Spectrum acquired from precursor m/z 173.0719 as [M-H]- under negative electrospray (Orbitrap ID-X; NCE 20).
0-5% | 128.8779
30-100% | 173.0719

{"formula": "C10H10N2O"}
